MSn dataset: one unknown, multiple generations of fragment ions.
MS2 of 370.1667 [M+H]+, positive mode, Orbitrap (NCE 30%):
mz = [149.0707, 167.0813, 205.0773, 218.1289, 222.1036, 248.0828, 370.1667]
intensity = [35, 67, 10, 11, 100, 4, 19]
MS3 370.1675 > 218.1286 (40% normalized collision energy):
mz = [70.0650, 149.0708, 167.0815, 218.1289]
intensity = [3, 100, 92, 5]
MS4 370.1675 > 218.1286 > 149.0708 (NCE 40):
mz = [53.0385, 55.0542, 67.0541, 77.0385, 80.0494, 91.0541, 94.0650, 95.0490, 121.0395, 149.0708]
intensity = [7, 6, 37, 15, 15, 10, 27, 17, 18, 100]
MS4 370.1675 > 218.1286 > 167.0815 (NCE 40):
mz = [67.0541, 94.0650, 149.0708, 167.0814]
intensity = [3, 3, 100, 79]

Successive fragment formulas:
C19H21FN5O2+ -(C7H5FN2O)-> C12H16N3O+ -(C4H7N)-> C8H9N2O+
Q: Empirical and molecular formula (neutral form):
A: C19H20FN5O2
Q: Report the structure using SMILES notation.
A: O=C(c1n[nH]c2c1CCCC2)N1CCC(Nc2nc3c(F)cccc3o2)C1
